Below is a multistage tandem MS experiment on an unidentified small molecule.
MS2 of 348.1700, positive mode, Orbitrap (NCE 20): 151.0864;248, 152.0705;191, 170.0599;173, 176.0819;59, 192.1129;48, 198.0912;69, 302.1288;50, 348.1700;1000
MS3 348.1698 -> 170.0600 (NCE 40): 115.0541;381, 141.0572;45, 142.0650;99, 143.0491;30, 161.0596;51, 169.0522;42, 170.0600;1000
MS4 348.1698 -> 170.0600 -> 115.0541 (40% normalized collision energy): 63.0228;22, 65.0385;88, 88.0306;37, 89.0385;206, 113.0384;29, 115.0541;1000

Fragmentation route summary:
C21H22N3O2+ -(C10H14N2O)-> C11H8NO+ -(C2HNO)-> C9H7+
The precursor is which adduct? [M+H]+. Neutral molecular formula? C21H21N3O2. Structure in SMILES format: CCOc1ccc2ccccc2c1C=NNC(=O)c1ccc(CC)cn1.
